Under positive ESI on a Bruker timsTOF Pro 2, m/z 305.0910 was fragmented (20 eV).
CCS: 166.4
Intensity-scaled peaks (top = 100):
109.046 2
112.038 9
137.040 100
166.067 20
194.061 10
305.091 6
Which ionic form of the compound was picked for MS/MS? [M+H]+
Predicted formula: C13H12F4N2O2
Proposed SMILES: Cc1cc(F)cc(C(=O)N2CC(=O)N(CC(F)(F)F)C2)c1
